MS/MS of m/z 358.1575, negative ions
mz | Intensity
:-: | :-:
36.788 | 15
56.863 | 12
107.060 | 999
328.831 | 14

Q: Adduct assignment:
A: [M-H]-
Q: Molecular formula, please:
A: C19H22FN3O3
Q: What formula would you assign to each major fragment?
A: 107.060 C6H7N2-
Q: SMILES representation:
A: O=C(NC1CC(O)(Cc2cccc(F)c2)C1)c1c[nH]nc1C1CCOC1
Q: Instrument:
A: Bruker timsTOF Pro 2
Q: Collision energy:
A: 60 eV
Q: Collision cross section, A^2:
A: 217.1
